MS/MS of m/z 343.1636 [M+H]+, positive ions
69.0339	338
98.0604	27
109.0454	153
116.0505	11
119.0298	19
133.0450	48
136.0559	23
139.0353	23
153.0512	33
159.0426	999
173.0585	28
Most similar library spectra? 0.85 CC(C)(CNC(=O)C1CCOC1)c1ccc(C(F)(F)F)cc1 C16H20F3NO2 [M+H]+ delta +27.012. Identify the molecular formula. C17H21F3N2O2. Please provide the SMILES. c1ccc(C(C)(C)CNC(=O)CNC(=O)C2CC2)cc1C(F)(F)F. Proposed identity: 2-(cyclopropylformamido)-N-{2-methyl-2-[3-(trifluoromethyl)phenyl]propyl}acetamide. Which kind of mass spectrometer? Bruker timsTOF Pro 2. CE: 60 eV. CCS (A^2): 174.7.
